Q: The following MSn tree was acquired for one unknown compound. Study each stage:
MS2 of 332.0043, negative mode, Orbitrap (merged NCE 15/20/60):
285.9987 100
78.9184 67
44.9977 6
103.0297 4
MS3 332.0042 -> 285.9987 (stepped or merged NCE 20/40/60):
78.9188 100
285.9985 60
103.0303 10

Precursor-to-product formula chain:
C14H11BrN3O2- -(CH2O2)-> C13H9BrN3-
1. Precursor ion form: [M+HCOO]-
2. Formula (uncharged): C13H10BrN3
3. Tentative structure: N#Cc1ccc(NCc2cccc(Br)c2)cn1
